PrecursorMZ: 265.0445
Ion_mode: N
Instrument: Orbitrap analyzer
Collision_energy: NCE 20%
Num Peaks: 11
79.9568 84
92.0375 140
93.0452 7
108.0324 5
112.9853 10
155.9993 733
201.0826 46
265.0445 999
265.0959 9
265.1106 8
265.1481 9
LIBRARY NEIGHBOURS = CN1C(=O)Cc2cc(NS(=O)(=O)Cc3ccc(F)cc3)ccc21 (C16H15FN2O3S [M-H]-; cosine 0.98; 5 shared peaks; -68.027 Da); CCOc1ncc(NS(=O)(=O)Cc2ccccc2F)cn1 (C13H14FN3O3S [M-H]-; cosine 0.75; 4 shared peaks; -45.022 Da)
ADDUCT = [M-H]-
FORMULA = C12H11FN2O2S
FRAGMENTS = 155.9993 C5H4N2O2S-; 92.0375 C5H4N2-
RDBE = 8
SMILES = c1(CS(=O)(=O)Nc2cccnc2)ccc(F)cc1
